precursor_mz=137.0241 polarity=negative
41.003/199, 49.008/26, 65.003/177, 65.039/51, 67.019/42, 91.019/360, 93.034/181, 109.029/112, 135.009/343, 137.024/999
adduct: [M-H]-
formula: C7H6O3
neutral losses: CO (carbon monoxide) to 109.029
class: Organooxygen compounds / Carbonyl compounds
smiles: O=Cc1ccc(O)cc1O
name: 2,4-DIHYDROXYBENZALDEHYDE
main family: Moraceae
instrument: Orbitrap ID-X
collision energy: merged NCE 20/30/60
